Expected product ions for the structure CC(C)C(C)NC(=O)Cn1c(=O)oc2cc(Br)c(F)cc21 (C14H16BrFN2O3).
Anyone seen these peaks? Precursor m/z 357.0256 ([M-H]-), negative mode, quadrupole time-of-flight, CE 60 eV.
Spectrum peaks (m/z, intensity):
**BIG PEAKS, >30%** 78.919, 215.947
**MID-SIZE PEAKS, 5-30%** 116.014, 229.926
**SMALL PEAKS, <5%** 136.020
Collision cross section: 181.8
